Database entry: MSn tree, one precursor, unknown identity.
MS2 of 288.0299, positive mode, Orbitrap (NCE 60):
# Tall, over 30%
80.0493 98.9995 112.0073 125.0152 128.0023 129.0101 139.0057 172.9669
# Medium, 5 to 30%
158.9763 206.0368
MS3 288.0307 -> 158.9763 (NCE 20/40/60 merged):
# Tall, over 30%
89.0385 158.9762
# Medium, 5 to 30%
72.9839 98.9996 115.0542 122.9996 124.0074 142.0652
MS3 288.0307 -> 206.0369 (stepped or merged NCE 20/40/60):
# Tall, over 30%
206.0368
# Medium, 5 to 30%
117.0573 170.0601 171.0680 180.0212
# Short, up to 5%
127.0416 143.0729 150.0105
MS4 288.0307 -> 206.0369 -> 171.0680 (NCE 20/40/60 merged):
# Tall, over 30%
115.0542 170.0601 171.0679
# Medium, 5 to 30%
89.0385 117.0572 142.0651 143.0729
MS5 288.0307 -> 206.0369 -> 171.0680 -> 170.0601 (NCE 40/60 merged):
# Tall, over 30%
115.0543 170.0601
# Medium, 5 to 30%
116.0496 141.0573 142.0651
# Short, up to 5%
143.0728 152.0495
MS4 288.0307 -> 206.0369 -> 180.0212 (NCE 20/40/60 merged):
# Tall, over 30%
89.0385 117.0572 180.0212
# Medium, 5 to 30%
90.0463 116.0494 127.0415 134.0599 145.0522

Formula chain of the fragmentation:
C11H12Cl2N3O2+ -(C4H7N3O2)-> C7H5Cl2+
Question: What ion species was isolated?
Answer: [M+H]+
Question: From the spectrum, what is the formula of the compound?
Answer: C11H11Cl2N3O2
Question: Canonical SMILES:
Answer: OCc1cn(CCOc2c(Cl)cccc2Cl)nn1
